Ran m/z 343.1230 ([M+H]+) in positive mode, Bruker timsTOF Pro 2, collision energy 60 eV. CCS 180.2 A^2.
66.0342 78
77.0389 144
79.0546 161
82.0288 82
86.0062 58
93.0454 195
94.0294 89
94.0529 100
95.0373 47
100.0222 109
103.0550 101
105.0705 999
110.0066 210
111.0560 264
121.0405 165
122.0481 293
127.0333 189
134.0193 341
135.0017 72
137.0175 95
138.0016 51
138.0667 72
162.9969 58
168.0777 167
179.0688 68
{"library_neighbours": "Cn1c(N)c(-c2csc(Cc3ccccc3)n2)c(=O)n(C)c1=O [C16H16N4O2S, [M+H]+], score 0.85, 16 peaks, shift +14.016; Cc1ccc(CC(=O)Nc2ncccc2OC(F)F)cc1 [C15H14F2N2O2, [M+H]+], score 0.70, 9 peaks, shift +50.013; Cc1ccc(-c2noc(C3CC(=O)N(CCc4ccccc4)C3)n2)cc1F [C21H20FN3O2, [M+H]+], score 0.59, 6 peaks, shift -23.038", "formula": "C17H18N4O2S", "groups": "benzene ring; thiazole; pyrimidine", "smiles": "Cc1cccc(Cc2nc(-c3c(N)n(C)c(=O)n(C)c3=O)cs2)c1", "name": "6-amino-1,3-dimethyl-5-{2-[(3-methylphenyl)methyl]-1,3-thiazol-4-yl}-1,2,3,4-tetrahydropyrimidine-2,4-dione"}
